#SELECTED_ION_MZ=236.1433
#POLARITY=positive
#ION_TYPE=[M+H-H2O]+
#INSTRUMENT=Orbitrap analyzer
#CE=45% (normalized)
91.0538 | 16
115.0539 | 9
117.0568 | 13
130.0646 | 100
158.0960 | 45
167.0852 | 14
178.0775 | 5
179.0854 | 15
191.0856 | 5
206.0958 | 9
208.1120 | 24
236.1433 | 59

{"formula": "C17H19NO", "smiles": "c1ccccc1C(O)(c1ccccc1)C1CCCN1"}
